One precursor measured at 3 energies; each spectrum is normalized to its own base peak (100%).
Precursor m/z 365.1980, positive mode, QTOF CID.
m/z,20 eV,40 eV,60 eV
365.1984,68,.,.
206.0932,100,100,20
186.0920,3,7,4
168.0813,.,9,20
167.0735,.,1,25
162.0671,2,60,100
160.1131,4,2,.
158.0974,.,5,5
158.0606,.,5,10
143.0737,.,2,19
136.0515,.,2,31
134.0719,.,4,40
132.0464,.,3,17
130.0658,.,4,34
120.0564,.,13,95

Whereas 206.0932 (C10H12N3O2+) is the most intense fragment under gentle conditions, 162.0671 (C8H8N3O+) prevails under harsh ones.
1. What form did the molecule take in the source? [M+H]+
2. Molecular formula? C21H24N4O2
3. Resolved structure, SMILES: O=C(Nc1cccnc1N1CCOCC1)N1CC2(CCC2)c2ccccc21
